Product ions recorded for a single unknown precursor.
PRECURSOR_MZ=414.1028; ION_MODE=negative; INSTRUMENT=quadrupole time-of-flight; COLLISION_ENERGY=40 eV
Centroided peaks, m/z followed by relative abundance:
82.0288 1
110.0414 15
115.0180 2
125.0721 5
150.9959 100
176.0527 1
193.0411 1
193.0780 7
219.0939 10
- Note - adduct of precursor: [M-H]-
- What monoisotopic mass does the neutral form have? 415.1099
- Interpreted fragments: 219.0939 C12H12FN2O-, 193.0780 C10H10FN2O-, 150.9959 C8H4ClO-, 125.0721 C6H9N2O-, 110.0414 C6H5FN-
- Molecular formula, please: C21H19ClFN3O3
- Please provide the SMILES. O=C(CN1CCN(C(=O)c2cc3cc(Cl)ccc3o2)CC1)Nc1cccc(F)c1
